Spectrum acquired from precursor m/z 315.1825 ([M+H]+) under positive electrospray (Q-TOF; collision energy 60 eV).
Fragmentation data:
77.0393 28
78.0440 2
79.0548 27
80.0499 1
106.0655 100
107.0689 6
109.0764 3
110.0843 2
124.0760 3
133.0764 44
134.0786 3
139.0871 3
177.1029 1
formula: C17H22N4O2
smiles: [nH]1nc(C)c(C2COCCN2C(=O)c2ncc(C)cc2C)c1C
name: 3-(3,5-dimethyl-1H-pyrazol-4-yl)-4-(3,5-dimethylpyridine-2-carbonyl)morpholine
